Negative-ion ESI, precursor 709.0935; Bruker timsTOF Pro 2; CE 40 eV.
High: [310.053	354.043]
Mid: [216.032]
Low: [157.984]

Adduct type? [2M-H]-
What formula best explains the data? C13H13F4NO4S
Main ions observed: 310.053 C12H12F4NO2S-
Predicted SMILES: O=C(O)c1ccc(F)c(S(=O)(=O)N2CCCC(C(F)(F)F)C2)c1
